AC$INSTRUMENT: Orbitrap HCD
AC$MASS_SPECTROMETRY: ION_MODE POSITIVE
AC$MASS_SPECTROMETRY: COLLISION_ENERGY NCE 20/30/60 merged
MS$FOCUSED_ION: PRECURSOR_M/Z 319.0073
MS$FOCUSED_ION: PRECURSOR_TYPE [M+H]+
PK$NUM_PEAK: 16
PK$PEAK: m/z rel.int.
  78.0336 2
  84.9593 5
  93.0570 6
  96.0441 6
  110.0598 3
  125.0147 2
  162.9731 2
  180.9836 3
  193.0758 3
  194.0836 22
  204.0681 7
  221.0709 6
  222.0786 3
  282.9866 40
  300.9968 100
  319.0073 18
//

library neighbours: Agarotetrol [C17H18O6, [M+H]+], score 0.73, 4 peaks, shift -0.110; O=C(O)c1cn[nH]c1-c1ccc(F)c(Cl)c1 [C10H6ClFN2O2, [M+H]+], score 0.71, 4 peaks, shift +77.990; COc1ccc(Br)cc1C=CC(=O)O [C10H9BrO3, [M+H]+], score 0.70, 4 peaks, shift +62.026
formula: C14H11BrN2O2
fragments: 300.9968 C14H10BrN2O+, 282.9866 C14H8BrN2+, 222.0786 C14H10N2O+, 221.0709 C14H9N2O+, 204.0681 C14H8N2+, 194.0836 C13H10N2+, 193.0758 C13H9N2+, 93.0570 C6H7N+
class: Organoheterocyclic compounds > Indoles and derivatives > Indolines
groups: lactam; alcohol; benzene ring; pyridine; aryl bromide
smiles: O=C1Nc2ccc(Br)cc2C1(O)Cc1ccccn1
